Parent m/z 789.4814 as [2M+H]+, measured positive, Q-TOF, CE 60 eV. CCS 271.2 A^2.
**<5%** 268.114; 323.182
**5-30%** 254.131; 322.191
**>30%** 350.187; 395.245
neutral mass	394.2369
formula	C23H30N4O2
precursor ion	C46H61N8O4+
rdbe	11
groups	amide; benzene ring; imidazole
smiles	CN(C)C(=O)C1(CNC(=O)C2CCn3c(cnc3-c3ccccc3)C2)CCCC1
